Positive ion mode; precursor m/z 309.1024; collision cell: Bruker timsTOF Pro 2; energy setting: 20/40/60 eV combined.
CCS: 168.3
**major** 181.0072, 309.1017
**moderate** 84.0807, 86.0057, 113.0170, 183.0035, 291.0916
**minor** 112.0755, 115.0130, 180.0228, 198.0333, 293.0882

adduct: [M+H]+
formula: C13H16N4O3S
smiles: O=C(NC1CCCCNC1=O)c1cnc2n(c1=O)CCS2
